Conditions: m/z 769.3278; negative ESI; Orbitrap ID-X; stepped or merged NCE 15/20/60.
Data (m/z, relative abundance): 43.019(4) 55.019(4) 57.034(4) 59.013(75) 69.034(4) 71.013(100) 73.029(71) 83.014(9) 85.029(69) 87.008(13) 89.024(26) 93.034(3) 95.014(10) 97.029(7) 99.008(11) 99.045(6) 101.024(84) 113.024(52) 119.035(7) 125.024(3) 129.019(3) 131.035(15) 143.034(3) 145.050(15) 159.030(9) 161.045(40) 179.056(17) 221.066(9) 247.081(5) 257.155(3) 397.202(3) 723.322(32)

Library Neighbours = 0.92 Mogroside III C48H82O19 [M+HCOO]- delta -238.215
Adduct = [M+HCOO]-
Neutral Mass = 724.3306
Formula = C36H52O15
Fragments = 101.024 C4H5O3-, 85.029 C4H5O2-, 73.029 C3H5O2-, 71.013 C3H3O2-, 59.013 C2H3O2-
Diagnostic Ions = 113.024 = hexuronic-acid or hexose ring fragment, 59.013 = acetate or sugar cross-ring ion
Class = Steroid lactones
Name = Hellebrin
Smiles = CC1OC(OC2CCC3(C=O)C4CCC5(C)C(c6ccc(=O)oc6)CCC5(O)C4CCC3(O)C2)C(O)C(O)C1OC1OC(CO)C(O)C(O)C1O
Main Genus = Helleborus
